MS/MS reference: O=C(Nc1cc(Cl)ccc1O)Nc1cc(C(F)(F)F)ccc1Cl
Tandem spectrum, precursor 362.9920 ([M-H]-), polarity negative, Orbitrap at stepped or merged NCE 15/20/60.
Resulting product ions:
mz	rel_int (%)	ion
167.986	100	C7H3ClNO2-
132.009	24	C7H2NO2-
142.006	3	C6H5ClNO-
